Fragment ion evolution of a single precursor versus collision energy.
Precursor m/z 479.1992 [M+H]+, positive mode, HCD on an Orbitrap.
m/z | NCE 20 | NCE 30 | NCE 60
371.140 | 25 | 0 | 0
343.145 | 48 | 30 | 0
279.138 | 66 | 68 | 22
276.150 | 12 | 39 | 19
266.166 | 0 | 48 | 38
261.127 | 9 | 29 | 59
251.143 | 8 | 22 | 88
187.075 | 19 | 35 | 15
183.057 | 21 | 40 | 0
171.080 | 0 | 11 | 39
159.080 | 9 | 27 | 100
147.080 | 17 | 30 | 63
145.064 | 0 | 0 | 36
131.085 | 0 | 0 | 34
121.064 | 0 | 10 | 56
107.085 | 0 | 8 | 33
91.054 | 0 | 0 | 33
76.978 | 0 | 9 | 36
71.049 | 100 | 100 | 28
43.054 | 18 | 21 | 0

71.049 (C4H7O+) dominates at low energy and 159.080 (C11H11O+) at high energy.
What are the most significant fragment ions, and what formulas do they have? 371.140 C22H24ClO3+; 343.145 C21H24ClO2+; 279.138 C19H19O2+; 266.166 C19H22O+; 251.143 C18H19O+; 187.075 C12H11O2+; 183.057 C10H12ClO+; 171.080 C12H11O+. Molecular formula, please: C26H32ClFO5. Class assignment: Lipids and lipid-like molecules > Steroids and steroid derivatives > Pregnane steroids. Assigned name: clobetasone butyrate. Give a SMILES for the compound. CCCC(=O)OC1(C(=O)CCl)C(C)CC2C3CCC4=CC(=O)C=CC4(C)C3(F)C(=O)CC21C.
